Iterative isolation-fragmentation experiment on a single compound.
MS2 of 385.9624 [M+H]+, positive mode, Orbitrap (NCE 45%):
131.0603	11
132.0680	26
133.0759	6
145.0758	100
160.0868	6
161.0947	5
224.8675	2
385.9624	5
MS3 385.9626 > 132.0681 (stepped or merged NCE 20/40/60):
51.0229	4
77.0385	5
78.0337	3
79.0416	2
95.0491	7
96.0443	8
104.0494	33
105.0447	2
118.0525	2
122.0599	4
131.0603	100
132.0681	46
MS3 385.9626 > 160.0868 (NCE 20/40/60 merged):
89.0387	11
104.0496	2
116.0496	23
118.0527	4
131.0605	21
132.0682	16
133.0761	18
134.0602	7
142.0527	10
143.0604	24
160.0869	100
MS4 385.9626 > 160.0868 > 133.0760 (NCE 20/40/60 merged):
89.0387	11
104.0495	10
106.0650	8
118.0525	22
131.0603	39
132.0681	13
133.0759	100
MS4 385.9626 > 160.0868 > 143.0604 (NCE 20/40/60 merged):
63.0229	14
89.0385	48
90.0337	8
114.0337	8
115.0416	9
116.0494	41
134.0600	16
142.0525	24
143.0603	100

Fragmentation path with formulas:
C13H13BrN3O2S2+ -(C5H5BrNO2S2)-> C8H8N2+
C13H13BrN3O2S2+ -(C4H3BrO2S2)-> C9H10N3+ -(CHN)-> C8H9N2+
C13H13BrN3O2S2+ -(C4H3BrO2S2)-> C9H10N3+ -(H3N)-> C9H7N2+
What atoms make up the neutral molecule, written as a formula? C13H12BrN3O2S2. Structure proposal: O=S(=O)(NCCc1c[nH]c2ncccc12)c1ccc(Br)s1. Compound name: 5-BROMO-N-(2-{1H-PYRROLO[2,3-B]PYRIDIN-3-YL}ETHYL)THIOPHENE-2-SULFONAMIDE.
